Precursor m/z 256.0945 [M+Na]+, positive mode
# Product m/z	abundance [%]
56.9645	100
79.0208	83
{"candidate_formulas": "C13H15NO3 (+0.4 ppm), C11H17F2NS (+1.3 ppm), C6H15N7OS (-2.6 ppm), C8H16ClN5O (+4.0 ppm), C7H16N5O2P (+4.8 ppm); 6 CHNOPSFCl formulas within 5 ppm", "formula": "C13H15NO3", "instrument": "Orbitrap ID-X", "collision_energy": "NCE 60"}
